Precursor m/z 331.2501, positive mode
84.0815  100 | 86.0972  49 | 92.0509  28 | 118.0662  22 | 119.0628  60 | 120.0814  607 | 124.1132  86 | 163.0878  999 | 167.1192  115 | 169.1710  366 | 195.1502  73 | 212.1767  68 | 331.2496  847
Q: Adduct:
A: [M+H]+
Q: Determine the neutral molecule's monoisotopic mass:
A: 330.2420
Q: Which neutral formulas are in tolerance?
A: C19H30N4O (+2.6 ppm), C18H35ClN2O (-2.9 ppm), C19H38S2 (+4.0 ppm), C14H30F4N4 (+6.6 ppm), C12H27FN10 (+7.3 ppm); 10 CHNOPSFCl formulas within 10 ppm
Q: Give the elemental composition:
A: C19H30N4O
Q: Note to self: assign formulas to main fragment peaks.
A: 169.1710 C10H21N2+; 167.1192 C9H15N2O+; 163.0878 C9H11N2O+; 120.0814 C8H10N+; 84.0815 C5H10N+
Q: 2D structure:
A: Cc1ccncc1C(C)NC(=O)N1CCC(N2CCCCC2)CC1
Q: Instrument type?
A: Bruker timsTOF Pro 2
Q: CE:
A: 20/40/60 eV combined
Q: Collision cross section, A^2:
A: 173.2
